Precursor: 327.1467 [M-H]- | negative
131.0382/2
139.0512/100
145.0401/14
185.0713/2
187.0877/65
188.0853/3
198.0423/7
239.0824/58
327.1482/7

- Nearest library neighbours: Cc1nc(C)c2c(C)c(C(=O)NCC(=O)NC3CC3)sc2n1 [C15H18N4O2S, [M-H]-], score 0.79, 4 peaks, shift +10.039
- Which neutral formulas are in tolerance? C17H20N4O3 (+1.3 ppm), C13H25FO8 (+1.9 ppm), C13H28O7S (-4.9 ppm), C13H26ClFN2O4 (-7.7 ppm), C14H24N4O3S (-8.9 ppm); 44 CHNOPSFCl formulas within 10 ppm
- What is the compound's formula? C17H20N4O3
- Assign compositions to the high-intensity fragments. 187.0877 C11H11N2O-, 145.0401 C8H5N2O-, 139.0512 C6H7N2O2-
- Please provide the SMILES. Cn1c(CNc2ccccc2C(=O)NC2CC2)cc(=O)n(C)c1=O
- MS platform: Bruker timsTOF Pro 2
- CE: 20 eV
- Collision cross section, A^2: 177.4
